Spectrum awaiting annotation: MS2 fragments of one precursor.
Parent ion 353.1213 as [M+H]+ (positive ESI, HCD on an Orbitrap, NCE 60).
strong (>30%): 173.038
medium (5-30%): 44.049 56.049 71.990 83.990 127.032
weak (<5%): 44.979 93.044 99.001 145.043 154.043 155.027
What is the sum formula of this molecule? C14H20N6OS2
What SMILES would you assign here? CCNc1nc(C(=O)N2CCN(c3nc(CC)ns3)CC2)cs1
